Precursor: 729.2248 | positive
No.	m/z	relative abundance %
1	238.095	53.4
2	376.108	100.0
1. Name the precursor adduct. [2M+Na]+
2. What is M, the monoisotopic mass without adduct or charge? 353.1176
3. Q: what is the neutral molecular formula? C19H16FN3O3
4. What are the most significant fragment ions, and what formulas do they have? 238.095 C12H13N3NaO+
5. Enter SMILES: c1ccc2c(c1)CN(C(=O)c1c(O)cccc1F)C(c1nnc(C)o1)C2
6. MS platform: Bruker timsTOF Pro 2
7. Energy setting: stepped 20/40/60 eV
8. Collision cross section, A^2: 261.2
